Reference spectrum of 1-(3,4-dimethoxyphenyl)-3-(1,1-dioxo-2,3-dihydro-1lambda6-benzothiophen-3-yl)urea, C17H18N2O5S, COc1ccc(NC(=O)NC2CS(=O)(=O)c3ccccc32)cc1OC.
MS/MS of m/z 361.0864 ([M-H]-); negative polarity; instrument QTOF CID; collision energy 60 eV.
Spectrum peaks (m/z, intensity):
pico m/z 122.025, int. 100
pico m/z 144.045, int. 22 (C9H6NO-)
pico m/z 77.040, int. 7 (C6H5-)
pico m/z 144.049, int. 5
pico m/z 137.048, int. 3 (C7H7NO2-)
pico m/z 63.963, int. 2 (O2S-)
